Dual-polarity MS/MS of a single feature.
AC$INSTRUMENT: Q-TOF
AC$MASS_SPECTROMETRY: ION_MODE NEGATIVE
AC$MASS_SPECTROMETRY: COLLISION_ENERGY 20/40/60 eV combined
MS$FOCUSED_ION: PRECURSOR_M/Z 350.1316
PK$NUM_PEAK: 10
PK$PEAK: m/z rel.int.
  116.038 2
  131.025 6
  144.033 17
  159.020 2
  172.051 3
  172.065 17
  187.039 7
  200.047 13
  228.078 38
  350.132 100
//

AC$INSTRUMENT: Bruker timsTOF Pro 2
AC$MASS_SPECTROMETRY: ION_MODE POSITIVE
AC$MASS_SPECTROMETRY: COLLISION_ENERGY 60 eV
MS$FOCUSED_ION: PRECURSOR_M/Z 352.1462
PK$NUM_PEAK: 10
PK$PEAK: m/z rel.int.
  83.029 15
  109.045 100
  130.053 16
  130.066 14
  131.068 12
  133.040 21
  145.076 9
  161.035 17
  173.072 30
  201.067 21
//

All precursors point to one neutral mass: 351.1389 from 350.1316 as [M-H]-, 351.1389 from 352.1462 as [M+H]+.
{"formula": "C20H18FN3O2", "fragments": "from the [M-H]- precursor, 228.078 C12H10N3O2-, 200.047 C10H6N3O2-, 187.039 C9H5N3O2-, 172.065 C10H8N2O-, 144.033 C8H4N2O-", "smiles": "O=C(c1ccc2c(c1)[nH]c(=O)n2C1CC1)N1CC(c2ccc(F)cc2)C1"}
